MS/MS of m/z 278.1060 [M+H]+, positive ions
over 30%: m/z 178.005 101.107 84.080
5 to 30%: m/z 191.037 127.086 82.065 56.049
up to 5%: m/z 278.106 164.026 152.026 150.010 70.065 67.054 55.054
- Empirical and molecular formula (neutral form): C14H16ClN3O
- Name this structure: 5-Chloro-N-(pyrrolidin-3-ylmethyl)-1H-indole-2-carboxamide
- Best-matching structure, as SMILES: O=C(NCC1CCNC1)c1cc2cc(Cl)ccc2[nH]1
- Instrument: Orbitrap ID-X
- Collision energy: 45% (normalized)
